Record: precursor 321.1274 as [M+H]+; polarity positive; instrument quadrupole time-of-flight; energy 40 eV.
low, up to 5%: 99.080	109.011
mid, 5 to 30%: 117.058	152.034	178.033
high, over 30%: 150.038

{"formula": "C16H20N2O3S", "groups": "amide, lactam, thioether, benzene ring", "smiles": "CC(NC(=O)CN1C(=O)CSc2ccccc21)C1CCCO1"}
